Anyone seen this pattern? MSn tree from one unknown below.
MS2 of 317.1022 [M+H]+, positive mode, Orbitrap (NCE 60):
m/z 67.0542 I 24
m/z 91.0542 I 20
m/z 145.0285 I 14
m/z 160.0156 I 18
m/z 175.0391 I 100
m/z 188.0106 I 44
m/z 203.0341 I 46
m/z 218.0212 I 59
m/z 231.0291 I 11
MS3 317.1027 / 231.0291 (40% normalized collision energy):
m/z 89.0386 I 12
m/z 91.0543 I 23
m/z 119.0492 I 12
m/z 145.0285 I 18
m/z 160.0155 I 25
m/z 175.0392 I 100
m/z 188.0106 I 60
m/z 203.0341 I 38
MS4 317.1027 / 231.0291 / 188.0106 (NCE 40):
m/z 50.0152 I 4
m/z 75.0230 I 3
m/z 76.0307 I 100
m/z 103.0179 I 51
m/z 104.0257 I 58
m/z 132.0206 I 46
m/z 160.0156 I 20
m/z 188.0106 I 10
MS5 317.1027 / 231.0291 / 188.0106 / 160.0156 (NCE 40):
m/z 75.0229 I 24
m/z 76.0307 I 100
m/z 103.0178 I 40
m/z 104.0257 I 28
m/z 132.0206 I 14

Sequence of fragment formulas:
C17H17O6+, minus C5H10O gives C12H7O5+, minus C2H3O gives C10H4O4+, minus CO gives C9H4O3+
formula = C17H16O6
np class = Shikimates and Phenylpropanoids / Coumarins / Furocoumarins
smiles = COc1c2ccoc2c(OCC2OC2(C)C)c2oc(=O)ccc12
name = Byakangelicol
main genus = Angelica
